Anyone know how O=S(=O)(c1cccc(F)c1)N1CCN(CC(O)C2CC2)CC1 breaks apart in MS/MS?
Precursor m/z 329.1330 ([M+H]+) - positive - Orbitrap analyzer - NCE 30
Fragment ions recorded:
82.065:47 95.073:63 96.081:61 107.073:136 110.096:39 151.123:100 152.131:51 257.076:58 311.123:999 329.133:58
